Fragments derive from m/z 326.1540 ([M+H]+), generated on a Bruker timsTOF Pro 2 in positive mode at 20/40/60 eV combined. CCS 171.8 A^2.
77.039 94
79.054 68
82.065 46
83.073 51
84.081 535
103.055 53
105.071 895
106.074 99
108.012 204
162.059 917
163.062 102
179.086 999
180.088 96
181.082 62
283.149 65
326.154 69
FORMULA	C15H23N3O3S
FRAGMENTS	162.059 C6H12NO2S+, 108.012 C2H6NO2S+, 105.071 C8H9+, 103.055 C8H7+, 84.081 C5H10N+, 83.073 C5H9N+, 79.054 C6H7+, 77.039 C6H5+
GROUPS	sulfonamide; urea; benzene ring; piperidine
SMILES	Cc1ccccc1CNC(=O)NC1CCN(S(C)(=O)=O)CC1
